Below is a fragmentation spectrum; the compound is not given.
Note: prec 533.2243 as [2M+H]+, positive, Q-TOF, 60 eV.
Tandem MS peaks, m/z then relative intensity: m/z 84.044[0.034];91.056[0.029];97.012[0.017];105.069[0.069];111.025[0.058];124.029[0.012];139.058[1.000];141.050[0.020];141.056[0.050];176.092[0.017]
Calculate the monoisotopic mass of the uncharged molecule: 266.1089
Which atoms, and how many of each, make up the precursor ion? C26H37N4O4S2+
Peak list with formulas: 139.058 C8H11S+; 111.025 C6H7S+; 84.044 C4H6NO+
Assignment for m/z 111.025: C6H7S+
Which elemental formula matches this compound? C13H18N2O2S
Hydrogen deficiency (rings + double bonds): 6
Functional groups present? amide, lactam, thiophene
Which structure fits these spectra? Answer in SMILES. Cc1cc(C(C)NC(=O)C2CNC(=O)C2)c(C)s1
